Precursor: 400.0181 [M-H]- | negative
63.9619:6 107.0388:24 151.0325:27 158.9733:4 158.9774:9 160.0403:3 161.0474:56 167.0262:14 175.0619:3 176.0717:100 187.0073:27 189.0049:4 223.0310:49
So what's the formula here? C17H17Cl2NO4S
Composition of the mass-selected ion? C17H16Cl2NO4S-
Determine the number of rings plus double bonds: 9
Structure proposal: COc1ccccc1NC(=O)C(C)S(=O)(=O)Cc1ccc(Cl)cc1Cl
Instrument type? Bruker timsTOF Pro 2
Which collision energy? 40 eV
CCS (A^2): 186.0
